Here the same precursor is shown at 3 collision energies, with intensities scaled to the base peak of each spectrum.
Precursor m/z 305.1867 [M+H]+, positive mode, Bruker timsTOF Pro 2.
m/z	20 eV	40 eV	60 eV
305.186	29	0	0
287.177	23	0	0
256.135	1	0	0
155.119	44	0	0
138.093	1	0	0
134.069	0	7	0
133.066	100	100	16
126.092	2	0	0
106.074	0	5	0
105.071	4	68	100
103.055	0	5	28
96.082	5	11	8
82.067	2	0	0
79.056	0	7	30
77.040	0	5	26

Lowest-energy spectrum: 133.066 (C9H9O+) on top. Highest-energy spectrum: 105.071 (C8H9+) on top.
1. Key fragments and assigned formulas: 287.177 C17H23N2O2+, 155.119 C8H15N2O+, 133.066 C9H9O+, 105.071 C8H9+, 103.055 C8H7+, 96.082 C6H10N+, 79.056 C6H7+, 77.040 C6H5+
2. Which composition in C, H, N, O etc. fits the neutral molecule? C17H24N2O3
3. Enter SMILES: O=C(c1cc(C)ccc1C)N1CCCC(O)(CC(=O)NC)C1
4. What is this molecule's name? 2-[1-(2,5-dimethylbenzoyl)-3-hydroxypiperidin-3-yl]-N-methylacetamide
